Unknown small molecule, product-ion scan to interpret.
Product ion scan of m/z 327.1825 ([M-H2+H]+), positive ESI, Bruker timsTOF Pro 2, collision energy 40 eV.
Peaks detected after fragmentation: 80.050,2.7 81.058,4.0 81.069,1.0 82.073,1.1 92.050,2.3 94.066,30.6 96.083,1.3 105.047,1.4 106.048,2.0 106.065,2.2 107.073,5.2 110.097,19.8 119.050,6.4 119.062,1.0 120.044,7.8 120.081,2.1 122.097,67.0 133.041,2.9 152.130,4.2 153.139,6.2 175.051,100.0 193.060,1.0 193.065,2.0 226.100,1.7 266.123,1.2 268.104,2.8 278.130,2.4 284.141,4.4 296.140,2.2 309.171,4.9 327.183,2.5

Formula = C18H24N4O2
Smiles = Cc1ccc(-c2cc(C(=O)N3CCCC4(CCN(C)C4)C3)[nH]n2)o1
